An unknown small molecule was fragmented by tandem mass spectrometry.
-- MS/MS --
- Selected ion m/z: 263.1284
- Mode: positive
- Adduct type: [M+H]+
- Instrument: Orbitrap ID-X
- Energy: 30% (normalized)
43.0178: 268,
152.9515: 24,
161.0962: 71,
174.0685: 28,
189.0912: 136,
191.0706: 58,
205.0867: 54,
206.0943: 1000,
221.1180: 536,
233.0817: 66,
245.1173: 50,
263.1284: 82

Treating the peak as [M+H]+ leaves a neutral of 263.1284 - 1.0073 = 262.1211 Da.
How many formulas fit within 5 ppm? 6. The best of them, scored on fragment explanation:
C8H18N6O2S -0.3 ppm, 96%
C12H19FO5 -2.0 ppm, 38%
C15H18O4 +2.3 ppm, 99%
C16H14N4 -2.8 ppm, 3%
C13H20F2OS +3.2 ppm, 89%
Evidence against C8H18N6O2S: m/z 161.0962 is matched only by C11H13O+ from C15H18O4.
We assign C15H18O4, which fits the MS/MS peaks best (+2.3 ppm; RDBE = 7).
Consistent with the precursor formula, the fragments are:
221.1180 C13H17O3+, loss of C2H2O
206.0943 C12H14O3+, loss of C3H5O
189.0912 C12H13O2+, loss of C3H6O2 (methyl acetate or propionic acid)
161.0962 C11H13O+, loss of C4H6O3
43.0178 C2H3O+, loss of C13H16O3
Proposed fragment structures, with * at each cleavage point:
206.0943 *OC1CC(C)C2=CC(=O)C(O)C2(C)CC1*
The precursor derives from 1-Dehydroperuvinine (C15H18O4), SMILES C=C1C(=O)OC2CC(C)C3=CC(=O)C(O)C3(C)CC12.
Pathway/superclass/class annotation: Terpenoids; Sesquiterpenoids; Eudesmane sesquiterpenoids
Detected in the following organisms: Parthenium tomentosum
